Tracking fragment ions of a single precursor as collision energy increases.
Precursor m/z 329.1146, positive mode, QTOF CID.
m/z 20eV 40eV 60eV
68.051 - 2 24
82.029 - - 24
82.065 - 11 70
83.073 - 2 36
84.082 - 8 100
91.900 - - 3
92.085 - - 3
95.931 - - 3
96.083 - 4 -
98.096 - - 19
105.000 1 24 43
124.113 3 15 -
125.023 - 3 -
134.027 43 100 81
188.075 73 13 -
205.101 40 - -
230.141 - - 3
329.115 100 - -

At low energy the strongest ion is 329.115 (C12H20F3N2O3S+), but at high energy 84.082 (C5H10N+) outgrows it.
Ionization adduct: [M+H]+. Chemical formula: C12H19F3N2O3S. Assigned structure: O=C(CCC(F)(F)F)NC1CCN(S(=O)(=O)C2CC2)CC1.
